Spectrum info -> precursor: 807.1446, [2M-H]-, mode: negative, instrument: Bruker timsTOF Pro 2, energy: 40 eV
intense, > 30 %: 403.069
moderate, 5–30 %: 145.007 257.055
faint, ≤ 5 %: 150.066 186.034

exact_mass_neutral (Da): 404.0766. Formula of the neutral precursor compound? C15H15F3N4O4S. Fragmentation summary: 186.034 C6H8N3O2S-; 145.007 C4H5N2O2S-. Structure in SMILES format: FC(F)(F)Oc1cccc(N2CCC(NS(=O)(=O)c3cn(C)cn3)C2=O)c1.
